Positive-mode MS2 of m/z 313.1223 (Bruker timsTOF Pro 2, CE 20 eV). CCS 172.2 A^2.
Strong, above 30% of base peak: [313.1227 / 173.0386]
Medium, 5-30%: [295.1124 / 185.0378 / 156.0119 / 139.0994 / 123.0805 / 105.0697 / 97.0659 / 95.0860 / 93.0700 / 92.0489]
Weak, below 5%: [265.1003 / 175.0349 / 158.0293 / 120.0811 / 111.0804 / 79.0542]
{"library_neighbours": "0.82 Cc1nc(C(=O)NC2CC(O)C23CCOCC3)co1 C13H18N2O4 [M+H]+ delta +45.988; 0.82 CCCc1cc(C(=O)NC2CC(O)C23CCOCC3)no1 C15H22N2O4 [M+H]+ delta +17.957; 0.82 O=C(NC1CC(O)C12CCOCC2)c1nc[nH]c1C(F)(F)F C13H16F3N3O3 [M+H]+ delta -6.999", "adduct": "[M+H]+", "neutral_mass": "312.1144", "formula": "C14H20N2O4S", "fragments": "295.1124 C14H19N2O3S+; 185.0378 C7H9N2O2S+; 156.0119 C6H6NO2S+; 123.0805 C8H11O+; 93.0700 C7H9+", "groups": "alcohol, sulfonamide, pyridine", "smiles": "Cc1ccc(S(=O)(=O)NC2CC(O)C23CCOCC3)cn1"}
